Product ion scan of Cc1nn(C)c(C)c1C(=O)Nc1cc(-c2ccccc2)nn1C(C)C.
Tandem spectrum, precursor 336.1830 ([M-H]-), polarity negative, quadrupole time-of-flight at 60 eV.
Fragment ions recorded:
184.0518 100 C10H6N3O- | 158.0724 25 C9H8N3- | 109.0773 7 C6H9N2- | 101.0400 5 | 128.0501 4 C9H6N- | 170.0715 3 C10H8N3-
CCS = 193.3
